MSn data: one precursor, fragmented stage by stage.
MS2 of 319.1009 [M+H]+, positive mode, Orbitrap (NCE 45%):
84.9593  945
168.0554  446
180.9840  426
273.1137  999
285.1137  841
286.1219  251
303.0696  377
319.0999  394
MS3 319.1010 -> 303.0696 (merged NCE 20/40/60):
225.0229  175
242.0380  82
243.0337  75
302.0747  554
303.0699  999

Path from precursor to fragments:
C18H15N4S+ -(CH4)-> C17H11N4S+
Deduce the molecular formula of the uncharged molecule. C18H14N4S
What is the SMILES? CSc1nc(-c2ccccc2)nc(Nc2ccccc2)c1C#N
